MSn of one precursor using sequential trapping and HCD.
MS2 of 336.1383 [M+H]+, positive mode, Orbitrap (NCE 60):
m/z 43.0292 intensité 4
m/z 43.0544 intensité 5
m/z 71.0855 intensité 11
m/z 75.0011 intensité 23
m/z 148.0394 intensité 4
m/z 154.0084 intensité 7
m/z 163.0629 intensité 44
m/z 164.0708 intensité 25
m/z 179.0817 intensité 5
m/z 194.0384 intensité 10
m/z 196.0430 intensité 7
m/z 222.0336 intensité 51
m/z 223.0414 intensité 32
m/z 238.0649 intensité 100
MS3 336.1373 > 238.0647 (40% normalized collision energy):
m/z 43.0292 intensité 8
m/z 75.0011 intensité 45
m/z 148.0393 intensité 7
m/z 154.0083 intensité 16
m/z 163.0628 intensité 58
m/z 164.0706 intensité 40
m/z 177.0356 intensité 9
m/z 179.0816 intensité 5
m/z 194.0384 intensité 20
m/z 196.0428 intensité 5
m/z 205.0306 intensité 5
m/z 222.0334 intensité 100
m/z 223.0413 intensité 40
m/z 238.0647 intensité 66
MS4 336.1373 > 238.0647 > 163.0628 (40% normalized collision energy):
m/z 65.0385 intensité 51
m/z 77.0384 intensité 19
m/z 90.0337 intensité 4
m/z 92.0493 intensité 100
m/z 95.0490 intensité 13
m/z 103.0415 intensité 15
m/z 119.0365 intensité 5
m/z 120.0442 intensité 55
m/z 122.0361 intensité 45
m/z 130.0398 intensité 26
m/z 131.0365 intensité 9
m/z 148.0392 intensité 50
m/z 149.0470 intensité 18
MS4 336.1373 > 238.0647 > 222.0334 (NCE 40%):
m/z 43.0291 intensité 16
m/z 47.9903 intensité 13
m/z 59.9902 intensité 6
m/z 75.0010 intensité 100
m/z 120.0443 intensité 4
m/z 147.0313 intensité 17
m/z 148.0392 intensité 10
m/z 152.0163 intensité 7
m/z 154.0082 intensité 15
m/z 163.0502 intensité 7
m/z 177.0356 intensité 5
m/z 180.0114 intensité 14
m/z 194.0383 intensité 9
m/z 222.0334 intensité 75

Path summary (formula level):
C16H22N3O3S+ -(C6H10O)-> C10H12N3O2S+ -(CH4)-> C9H8N3O2S+
1. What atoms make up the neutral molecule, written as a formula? C16H21N3O3S
2. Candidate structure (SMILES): CCC(CC)C(=O)Nc1nnc(-c2ccc(OC)c(OC)c2)s1
